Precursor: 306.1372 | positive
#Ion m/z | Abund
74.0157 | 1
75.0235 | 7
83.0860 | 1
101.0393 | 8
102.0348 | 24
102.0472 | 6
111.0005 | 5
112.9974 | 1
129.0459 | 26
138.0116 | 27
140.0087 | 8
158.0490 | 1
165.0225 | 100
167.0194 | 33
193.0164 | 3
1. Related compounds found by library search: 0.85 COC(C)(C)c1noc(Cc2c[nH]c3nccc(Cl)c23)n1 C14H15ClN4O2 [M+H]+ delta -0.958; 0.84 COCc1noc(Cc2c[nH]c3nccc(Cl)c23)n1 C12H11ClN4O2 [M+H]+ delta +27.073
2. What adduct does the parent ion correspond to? [M+H]+
3. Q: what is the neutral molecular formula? C16H20ClN3O
4. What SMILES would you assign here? CN(C(=O)Cc1n[nH]c2c(Cl)cccc12)C1CCCCC1
5. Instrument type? Bruker timsTOF Pro 2
6. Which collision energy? 60 eV
7. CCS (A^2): 173.6
